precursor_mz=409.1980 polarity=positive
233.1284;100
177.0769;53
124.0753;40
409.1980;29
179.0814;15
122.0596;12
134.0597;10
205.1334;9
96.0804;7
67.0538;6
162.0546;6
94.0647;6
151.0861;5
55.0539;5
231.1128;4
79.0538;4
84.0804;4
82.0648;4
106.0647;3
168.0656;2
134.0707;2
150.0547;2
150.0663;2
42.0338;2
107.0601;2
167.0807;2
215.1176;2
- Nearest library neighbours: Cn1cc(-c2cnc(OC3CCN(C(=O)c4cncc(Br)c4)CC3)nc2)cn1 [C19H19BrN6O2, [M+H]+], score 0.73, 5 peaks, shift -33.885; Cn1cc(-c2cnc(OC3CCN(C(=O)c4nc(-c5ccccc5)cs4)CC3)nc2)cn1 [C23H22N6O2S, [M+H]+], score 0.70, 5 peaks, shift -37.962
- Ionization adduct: [M+H]+
- Molecule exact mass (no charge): 408.1910
- Which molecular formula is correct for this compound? C21H24N6O3
- Please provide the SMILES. Cn1cc(-c2cnc(OC3CCN(C(=O)c4noc5c4CCCC5)CC3)nc2)cn1
- Instrument: Orbitrap ID-X
- Energy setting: stepped or merged NCE 15/20/30/60
